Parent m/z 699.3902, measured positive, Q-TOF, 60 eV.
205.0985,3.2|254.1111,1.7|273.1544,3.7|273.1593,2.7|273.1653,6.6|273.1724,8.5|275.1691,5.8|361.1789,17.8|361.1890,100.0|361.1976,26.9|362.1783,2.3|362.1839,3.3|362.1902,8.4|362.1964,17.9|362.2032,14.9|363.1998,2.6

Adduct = [2M+Na]+
Formula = C21H26N2O2
Groups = amide, benzene ring
Smiles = CCc1ccc(CCC(=O)NC(C)C(=O)NCc2ccccc2)cc1
